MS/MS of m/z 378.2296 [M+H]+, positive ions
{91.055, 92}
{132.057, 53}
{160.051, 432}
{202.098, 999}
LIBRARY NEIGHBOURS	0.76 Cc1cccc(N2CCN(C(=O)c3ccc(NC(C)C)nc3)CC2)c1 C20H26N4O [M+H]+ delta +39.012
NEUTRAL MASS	377.2216
CANDIDATE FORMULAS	C22H27N5O (+2.0 ppm), C20H32N3O2P (-2.4 ppm), C17H33FN3O3P (-5.4 ppm); 32 CHNOPSFCl formulas within 10 ppm
FORMULA	C22H27N5O
PRECURSOR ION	C22H28N5O+
DIAGNOSTIC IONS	91.055 = benzyl/tropylium
SMILES	Cc1nc2c(cnn2C(C)C)cc1C(=O)NC1CCN(Cc2ccccc2)C1
INSTRUMENT	Bruker timsTOF Pro 2
COLLISION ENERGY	40 eV
CCS	201.8
